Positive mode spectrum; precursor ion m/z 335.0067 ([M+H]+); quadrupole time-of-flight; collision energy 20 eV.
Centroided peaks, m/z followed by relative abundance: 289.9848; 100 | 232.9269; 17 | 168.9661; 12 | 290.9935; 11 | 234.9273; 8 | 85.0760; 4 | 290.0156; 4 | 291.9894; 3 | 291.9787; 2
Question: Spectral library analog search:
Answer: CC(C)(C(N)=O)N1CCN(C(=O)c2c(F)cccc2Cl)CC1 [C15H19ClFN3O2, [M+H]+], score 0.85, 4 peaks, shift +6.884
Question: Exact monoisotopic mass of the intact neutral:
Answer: 333.9987
Question: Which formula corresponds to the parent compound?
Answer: C11H15BrN2O3S
Question: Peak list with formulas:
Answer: 290.9935 C10H14BrNO2S+; 289.9848 C10H13BrNO2S+; 232.9269 C7H6BrO2S+; 168.9661 C7H6Br+; 85.0760 C4H9N2+
Question: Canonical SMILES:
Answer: CCN(CC(N)=O)S(=O)(=O)c1cc(C)cc(Br)c1
